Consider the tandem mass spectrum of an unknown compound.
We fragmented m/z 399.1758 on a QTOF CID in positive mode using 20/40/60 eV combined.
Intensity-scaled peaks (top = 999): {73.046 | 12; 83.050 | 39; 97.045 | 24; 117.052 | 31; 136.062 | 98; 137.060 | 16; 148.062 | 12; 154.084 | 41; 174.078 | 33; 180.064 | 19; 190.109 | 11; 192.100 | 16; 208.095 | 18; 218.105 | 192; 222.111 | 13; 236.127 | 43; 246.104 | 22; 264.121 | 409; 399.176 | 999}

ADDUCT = [M+H]+
NEUTRAL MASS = 398.1678
PRECURSOR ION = C17H22F3N6O2+
FRAGMENTS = 264.121 C12H17F3NO2+; 236.127 C11H17F3NO+; 154.084 C6H11F3N+
FORMULA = C17H21F3N6O2
RDBE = 9
GROUPS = amide, aniline nitrogen, imidazole, pyrimidine, trifluoromethyl
SMILES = CC1(CC(F)(F)F)CN(C(=O)C2CCC(Cn3cnc4c(N)ncnc43)O2)C1
